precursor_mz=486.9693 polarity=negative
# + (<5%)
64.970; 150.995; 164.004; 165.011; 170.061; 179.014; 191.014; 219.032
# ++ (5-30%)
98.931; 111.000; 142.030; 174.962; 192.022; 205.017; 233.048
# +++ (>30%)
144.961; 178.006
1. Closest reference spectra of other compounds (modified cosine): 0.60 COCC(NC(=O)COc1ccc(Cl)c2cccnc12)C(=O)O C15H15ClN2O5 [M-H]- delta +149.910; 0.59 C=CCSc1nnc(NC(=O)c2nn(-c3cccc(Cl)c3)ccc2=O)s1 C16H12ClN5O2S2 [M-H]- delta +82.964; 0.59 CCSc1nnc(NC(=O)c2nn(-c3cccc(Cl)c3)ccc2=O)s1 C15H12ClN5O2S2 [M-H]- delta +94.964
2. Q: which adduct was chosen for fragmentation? [M-H]-
3. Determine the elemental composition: C19H15Cl3N2O5S
4. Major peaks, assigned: 192.022 C10H7ClNO-, 178.006 C9H5ClNO-, 144.961 C6H3Cl2-
5. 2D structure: OC(=O)c1cc2c(Cl)c(N3CCN(S(=O)(=O)c4c(Cl)cccc4Cl)CC3)ccc2o1
6. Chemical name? Vonafexor
7. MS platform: Orbitrap ID-X
8. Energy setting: NCE 60
